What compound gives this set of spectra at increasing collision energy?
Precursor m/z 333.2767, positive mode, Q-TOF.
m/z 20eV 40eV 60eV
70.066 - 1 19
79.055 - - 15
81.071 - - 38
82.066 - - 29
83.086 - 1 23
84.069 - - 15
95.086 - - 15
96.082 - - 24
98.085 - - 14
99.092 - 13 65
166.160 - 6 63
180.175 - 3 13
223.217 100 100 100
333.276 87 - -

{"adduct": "[M+H]+", "fragments": "223.217 C14H27N2+, 180.175 C12H22N+, 166.160 C11H20N+, 99.092 C5H11N2+, 98.085 C5H10N2+, 96.082 C6H10N+, 95.086 C7H11+, 84.069 C4H8N2+", "formula": "C18H32N6", "name": "1-[(1-cyclopropyl-1H-1,2,3,4-tetrazol-5-yl)methyl]-4-[4-(propan-2-yl)cyclohexyl]piperazine", "smiles": "CC(C)C1CCC(N2CCN(Cc3nnnn3C3CC3)CC2)CC1"}
